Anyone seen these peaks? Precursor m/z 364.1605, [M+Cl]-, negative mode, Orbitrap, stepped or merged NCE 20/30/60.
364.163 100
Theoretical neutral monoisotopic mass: 329.1915. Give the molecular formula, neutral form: C16H25F2N3O2.
